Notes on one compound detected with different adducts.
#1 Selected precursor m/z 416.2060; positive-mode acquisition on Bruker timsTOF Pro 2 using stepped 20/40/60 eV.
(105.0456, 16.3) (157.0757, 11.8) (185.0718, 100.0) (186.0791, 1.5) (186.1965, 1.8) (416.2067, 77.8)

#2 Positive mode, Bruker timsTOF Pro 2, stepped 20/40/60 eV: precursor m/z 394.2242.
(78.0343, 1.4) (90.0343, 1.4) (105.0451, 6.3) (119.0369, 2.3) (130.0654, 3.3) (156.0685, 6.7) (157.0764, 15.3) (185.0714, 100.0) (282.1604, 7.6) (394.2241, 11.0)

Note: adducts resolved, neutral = 393.2168 from 416.2060 as [M+Na]+; 393.2169 from 394.2242 as [M+H]+.
1. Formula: C22H27N5O2
2. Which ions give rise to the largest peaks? from the [M+Na]+ precursor, 185.0718 C11H9N2O+; 157.0757 C10H9N2+; 105.0456 C6H5N2+
3. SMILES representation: CC(C)c1nc(C2CCCCCN2C(=O)c2nc(C3CC3)n3ccccc23)no1
